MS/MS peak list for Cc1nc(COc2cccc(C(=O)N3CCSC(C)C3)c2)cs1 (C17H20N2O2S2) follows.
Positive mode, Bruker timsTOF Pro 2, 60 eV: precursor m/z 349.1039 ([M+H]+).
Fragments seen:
70.9960 = 38 C3H3S+; 91.0548 = 25 C7H7+; 93.0342 = 11 C6H5O+; 102.0470 = 4; 103.0545 = 4; 112.0225 = 100 C5H6NS+; 118.0656 = 4 C8H8N+; 121.0297 = 18 C7H5O2+; 130.0419 = 3 C9H6O+; 134.0191 = 5; 135.0272 = 14; 146.0608 = 3 C9H8NO+; 147.0452 = 11 C9H7O2+; 158.0608 = 4 C10H8NO+; 160.0228 = 2 C9H6NS+; 163.0223 = 17 C9H7OS+; 176.0536 = 9 C10H10NS+; 187.0460 = 2 C11H9NS+; 203.0415 = 3 C11H9NOS+; 204.0478 = 4 C11H10NOS+
